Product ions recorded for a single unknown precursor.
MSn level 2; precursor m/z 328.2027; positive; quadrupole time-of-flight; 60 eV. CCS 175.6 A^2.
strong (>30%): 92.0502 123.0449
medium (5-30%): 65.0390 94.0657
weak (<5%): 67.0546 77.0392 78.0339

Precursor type [M+H]+; M(neutral) = 328.2027 - 1.0073 = 327.1954 Da.
27 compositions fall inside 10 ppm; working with C19H25N3O2 (+2.3 ppm; RDBE 9).
Subformula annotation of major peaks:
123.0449 C7H7O2+, loss of C12H19N3
94.0657 C6H8N+, loss of C13H18N2O2
92.0502 C6H6N+, loss of C13H20N2O2
67.0546 C5H7+, loss of C14H19N3O2
65.0390 C5H5+, loss of C14H21N3O2
Possible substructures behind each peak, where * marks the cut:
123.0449 *C(=O)c1oc(C)cc1C
94.0657 *Cc1cccnc1
92.0502 *Cc1cccnc1
Answer: C19H25N3O2, Cc1cc(C)c(C(=O)N2CCC(CN(C)Cc3cccnc3)C2)o1
